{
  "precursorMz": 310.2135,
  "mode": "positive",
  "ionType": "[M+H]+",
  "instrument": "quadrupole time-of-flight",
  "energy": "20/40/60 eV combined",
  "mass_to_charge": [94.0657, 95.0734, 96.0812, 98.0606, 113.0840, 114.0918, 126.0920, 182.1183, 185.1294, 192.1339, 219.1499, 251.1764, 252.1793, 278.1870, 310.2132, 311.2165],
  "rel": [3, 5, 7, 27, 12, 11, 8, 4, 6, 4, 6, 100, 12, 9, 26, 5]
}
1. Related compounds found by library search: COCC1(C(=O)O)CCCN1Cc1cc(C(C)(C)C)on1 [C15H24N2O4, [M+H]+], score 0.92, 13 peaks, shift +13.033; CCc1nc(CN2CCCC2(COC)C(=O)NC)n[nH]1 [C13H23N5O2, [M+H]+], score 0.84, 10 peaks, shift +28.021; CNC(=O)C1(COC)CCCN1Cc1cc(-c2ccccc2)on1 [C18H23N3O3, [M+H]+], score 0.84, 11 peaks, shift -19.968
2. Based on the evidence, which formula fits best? C16H27N3O3
3. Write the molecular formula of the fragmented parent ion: C16H28N3O3+
4. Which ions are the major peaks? 251.1764 C14H23N2O2+, 113.0840 C6H11NO+, 98.0606 C5H8NO+
5. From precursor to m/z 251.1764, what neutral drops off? C2H5NO
6. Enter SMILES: CNC(=O)C1(COC)CCCN1Cc1cc(C(C)(C)C)on1
7. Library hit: 1-[(5-tert-butyl-1,2-oxazol-3-yl)methyl]-2-(methoxymethyl)-N-methylpyrrolidine-2-carboxamide
